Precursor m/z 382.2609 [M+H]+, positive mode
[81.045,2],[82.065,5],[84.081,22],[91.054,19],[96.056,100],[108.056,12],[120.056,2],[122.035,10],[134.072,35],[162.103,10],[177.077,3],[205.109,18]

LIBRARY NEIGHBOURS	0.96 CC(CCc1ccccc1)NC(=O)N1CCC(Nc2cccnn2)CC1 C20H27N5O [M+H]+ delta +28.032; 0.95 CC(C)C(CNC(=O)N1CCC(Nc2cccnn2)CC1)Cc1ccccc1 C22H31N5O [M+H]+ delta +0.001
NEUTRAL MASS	381.2529
FORMULA	C22H31N5O
FRAGMENTS	134.072 C7H8N3+; 96.056 C4H6N3+; 84.081 C5H10N+
RDBE	10
SMILES	CCCC(CCc1ccccc1)NC(=O)N1CCC(Nc2cccnn2)CC1
INSTRUMENT	Bruker timsTOF Pro 2
COLLISION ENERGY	60 eV
CCS	190.8
